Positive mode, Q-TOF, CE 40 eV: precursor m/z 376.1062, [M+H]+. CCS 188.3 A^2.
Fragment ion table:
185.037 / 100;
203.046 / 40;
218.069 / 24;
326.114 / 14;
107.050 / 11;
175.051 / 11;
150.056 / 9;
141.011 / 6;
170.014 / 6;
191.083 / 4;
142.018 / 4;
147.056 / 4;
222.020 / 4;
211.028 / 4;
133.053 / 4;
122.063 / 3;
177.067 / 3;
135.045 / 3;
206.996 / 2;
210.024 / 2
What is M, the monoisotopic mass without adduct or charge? 375.0986. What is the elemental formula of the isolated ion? C18H19ClN3O4+. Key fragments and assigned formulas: 326.114 C17H16N3O4+; 211.028 C9H8ClN2O2+; 203.046 C10H7N2O3+; 185.037 C9H10ClO2+; 175.051 C9H7N2O2+; 141.011 C7H6ClO+; 107.050 C7H7O+. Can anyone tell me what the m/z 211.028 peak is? C9H8ClN2O2+. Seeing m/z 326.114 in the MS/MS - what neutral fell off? CH3Cl. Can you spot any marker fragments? 107.050 = hydroxybenzyl. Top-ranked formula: C18H18ClN3O4. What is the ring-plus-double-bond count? 11. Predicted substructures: methoxy, benzene ring, aryl chloride. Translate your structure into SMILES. COc1c(OC)ccc(Cc2noc(-c3noc4c3CCCC4)n2)c1Cl.
